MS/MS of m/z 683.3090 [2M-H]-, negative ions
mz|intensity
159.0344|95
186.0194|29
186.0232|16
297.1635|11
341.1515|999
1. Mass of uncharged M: 342.1580
2. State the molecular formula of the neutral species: C19H22N2O4
3. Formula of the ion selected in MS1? C38H43N4O8-
4. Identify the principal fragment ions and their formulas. 341.1515 C19H21N2O4-
5. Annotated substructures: amide, phenol, benzene ring, piperidine
6. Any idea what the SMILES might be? O=C(c1cc(-c2cccc(O)c2)on1)N1CCC(C2CCOC2)CC1
7. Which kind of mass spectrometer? Bruker timsTOF Pro 2
8. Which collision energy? 40 eV
9. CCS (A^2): 259.5
